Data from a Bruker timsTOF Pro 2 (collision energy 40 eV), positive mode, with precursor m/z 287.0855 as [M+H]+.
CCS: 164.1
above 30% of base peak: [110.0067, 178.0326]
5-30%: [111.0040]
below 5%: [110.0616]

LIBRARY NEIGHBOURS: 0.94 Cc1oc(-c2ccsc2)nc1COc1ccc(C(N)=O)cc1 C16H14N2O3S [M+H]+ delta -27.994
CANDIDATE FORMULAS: C23H10 (-0.1 ppm), C9H20Cl2N4S (-1.2 ppm), C15H14N2O2S (+2.2 ppm), C20H11FO (-4.1 ppm), C8H11FN8OS (+7.6 ppm); 43 CHNOPSFCl formulas within 10 ppm
FORMULA: C15H14N2O2S
PRECURSOR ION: C15H15N2O2S+
SMILES: Cc1ccn(Cc2nc(-c3cccs3)oc2C)c(=O)c1
